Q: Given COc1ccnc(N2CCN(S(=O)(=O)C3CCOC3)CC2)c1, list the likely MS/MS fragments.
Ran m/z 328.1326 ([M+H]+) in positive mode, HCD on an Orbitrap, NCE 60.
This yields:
[95.0601, 6.0] <C5H7N2+>
[124.0628, 31.8] <C6H8N2O+>
[125.0706, 100.0] <C6H9N2O+>
[126.0546, 6.3]
[137.0706, 50.9] <C7H9N2O+>
[149.0706, 8.5] <C8H9N2O+>
[151.0862, 31.3] <C8H11N2O+>
[163.0863, 7.2] <C9H11N2O+>
